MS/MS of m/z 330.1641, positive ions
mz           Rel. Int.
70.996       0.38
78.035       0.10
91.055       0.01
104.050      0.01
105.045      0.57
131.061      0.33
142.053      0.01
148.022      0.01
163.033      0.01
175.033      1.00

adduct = [M+H]+
neutral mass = 329.1562
formula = C18H23N3OS
precursor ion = C18H24N3OS+
smiles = CCOC1CC2(CCN(Cc3cnc(-c4ccccn4)s3)C2)C1
instrument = Bruker timsTOF Pro 2
collision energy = 60 eV
ccs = 184.9
